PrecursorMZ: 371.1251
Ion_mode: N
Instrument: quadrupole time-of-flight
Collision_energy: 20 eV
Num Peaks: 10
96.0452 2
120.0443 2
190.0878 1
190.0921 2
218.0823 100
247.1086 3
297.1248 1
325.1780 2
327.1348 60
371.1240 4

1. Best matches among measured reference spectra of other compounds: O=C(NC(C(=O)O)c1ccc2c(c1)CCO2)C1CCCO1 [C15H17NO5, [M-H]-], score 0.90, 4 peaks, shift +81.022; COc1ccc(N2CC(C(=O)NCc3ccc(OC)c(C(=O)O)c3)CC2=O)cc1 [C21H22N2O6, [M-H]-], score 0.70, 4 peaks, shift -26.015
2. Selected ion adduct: [M-H]-
3. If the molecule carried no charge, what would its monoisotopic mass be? 372.1321
4. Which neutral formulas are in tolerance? C19H20N2O6 (+0.6 ppm), C16H24ClF3O4 (+2.3 ppm), C12H20ClF3N6O2 (+9.5 ppm); 111 CHNOPSFCl formulas within 10 ppm
5. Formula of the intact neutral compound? C19H20N2O6
6. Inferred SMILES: OC(=O)c1cc(CNC(=O)C2CC(=O)N(Cc3ccco3)C2)ccc1OC
